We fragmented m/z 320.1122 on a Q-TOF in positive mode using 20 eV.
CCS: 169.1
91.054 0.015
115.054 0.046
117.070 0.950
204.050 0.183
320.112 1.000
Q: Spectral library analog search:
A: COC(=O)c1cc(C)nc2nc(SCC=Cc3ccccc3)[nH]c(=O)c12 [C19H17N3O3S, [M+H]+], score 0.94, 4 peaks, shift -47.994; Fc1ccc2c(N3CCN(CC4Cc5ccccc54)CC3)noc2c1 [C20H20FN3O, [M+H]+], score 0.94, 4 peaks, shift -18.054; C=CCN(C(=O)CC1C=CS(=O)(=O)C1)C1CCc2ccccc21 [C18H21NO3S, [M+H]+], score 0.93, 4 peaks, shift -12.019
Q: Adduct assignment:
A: [M+H]+
Q: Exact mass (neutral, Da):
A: 319.1045
Q: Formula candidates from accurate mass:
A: C15H12F3N5 (+1.4 ppm), C9H15ClFN9O (-7.2 ppm), C14H22FNO2S2 (-8.4 ppm), C8H17F3N5O3P (+8.8 ppm); 56 CHNOPSFCl formulas within 10 ppm
Q: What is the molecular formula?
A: C15H12F3N5
Q: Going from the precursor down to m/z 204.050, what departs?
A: C9H8
Q: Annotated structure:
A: FC(F)(F)c1cc(NCC2Cc3ccccc32)n2ncnc2n1
Q: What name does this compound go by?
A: N-({bicyclo[4.2.0]octa-1,3,5-trien-7-yl}methyl)-5-(trifluoromethyl)-[1,2,4]triazolo[1,5-a]pyrimidin-7-amine
